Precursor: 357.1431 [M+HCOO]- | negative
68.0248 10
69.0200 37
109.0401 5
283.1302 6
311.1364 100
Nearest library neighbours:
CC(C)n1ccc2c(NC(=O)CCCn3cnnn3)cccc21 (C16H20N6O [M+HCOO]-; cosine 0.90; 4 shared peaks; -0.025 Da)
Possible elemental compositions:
C14H16N8O (+0.6 ppm), C15H30Cl2S (+1.2 ppm), C18H23ClF2 (-2.4 ppm); 18 CHNOPSFCl formulas within 5 ppm
Formula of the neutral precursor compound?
C14H16N8O
For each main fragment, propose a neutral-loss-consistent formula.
311.1364 C14H15N8O-, 69.0200 CHN4-, 68.0248 C2H2N3-
Any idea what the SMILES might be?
O=C(CCCn1cnnn1)Nc1ccc(Cn2cncn2)cc1
Which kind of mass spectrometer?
Orbitrap ID-X
Which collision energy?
15% (normalized)
